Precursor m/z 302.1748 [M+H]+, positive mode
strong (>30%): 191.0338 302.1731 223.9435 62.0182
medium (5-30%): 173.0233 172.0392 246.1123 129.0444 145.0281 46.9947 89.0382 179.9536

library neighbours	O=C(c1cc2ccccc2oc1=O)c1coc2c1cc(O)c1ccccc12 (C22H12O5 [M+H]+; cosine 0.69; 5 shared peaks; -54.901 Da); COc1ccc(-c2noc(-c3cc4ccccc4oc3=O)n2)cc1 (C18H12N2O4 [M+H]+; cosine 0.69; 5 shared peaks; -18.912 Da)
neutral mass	301.1678
formula	C18H23NO3
rdbe	8
smiles	c1(=O)oc(C(=O)N(CCCC)CCCC)cc2ccccc12
instrument	Orbitrap ID-X
collision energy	stepped or merged NCE 20/30/60
